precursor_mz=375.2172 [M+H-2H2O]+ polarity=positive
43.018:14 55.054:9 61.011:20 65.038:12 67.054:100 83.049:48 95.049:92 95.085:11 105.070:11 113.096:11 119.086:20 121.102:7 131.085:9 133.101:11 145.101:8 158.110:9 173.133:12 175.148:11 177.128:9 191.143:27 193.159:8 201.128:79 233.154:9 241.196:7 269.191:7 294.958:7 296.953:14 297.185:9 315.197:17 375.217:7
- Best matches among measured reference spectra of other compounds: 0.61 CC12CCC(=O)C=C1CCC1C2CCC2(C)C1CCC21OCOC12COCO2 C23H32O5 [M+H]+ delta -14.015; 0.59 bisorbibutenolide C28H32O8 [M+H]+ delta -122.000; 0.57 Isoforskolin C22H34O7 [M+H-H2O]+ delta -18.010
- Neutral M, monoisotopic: 410.2305
- What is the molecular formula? C22H34O7
- Parent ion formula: C22H31O5+
- Product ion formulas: 201.128 C14H17O+, 95.049 C6H7O+, 67.054 C5H7+
- Which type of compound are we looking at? Lipids and lipid-like molecules > Prenol lipids > Triterpenoids
- In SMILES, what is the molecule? C=CC1(C)CC(=O)C2(O)C(C)(O1)C(OC(C)=O)C(O)C1C(C)(C)CCC(O)C12C
- What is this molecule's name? forskolin
- Producing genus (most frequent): Plectranthus
- Instrument: Orbitrap ID-X
- Collision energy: merged NCE 20/30/60
